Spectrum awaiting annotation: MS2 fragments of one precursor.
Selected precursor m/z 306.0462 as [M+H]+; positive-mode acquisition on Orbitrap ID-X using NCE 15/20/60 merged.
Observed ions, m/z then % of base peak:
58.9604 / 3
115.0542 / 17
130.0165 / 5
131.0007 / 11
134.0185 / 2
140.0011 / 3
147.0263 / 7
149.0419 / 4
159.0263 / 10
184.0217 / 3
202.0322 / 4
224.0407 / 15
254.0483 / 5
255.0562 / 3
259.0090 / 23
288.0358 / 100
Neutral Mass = 305.0390
Precursor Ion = C14H13ClN3OS+
Fragments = 288.0358 C14H11ClN3S+; 159.0263 C10H7S+; 149.0419 C9H9S+; 147.0263 C9H7S+; 130.0165 C4H5ClN3+
Neutral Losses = H2O (water) to 288.0358
Formula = C14H12ClN3OS
Rdbe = 10
Groups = alcohol; benzene ring; thiophene; pyrimidine; aryl chloride
Smiles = c1(Cl)cnc(NCC(O)c2csc3ccccc23)nc1
